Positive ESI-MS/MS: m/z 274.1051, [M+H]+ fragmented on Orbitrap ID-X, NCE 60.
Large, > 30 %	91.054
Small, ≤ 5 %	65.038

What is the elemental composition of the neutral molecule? C13H14F3NO2. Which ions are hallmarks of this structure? 91.054 = benzyl/tropylium. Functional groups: carboxylic acid; tertiary amine; benzene ring; pyrrolidine; trifluoromethyl. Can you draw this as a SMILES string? O=C(O)C1CN(Cc2ccccc2)CC1C(F)(F)F. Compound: 1-benzyl-4-(trifluoromethyl)pyrrolidine-3-carboxylic acid.
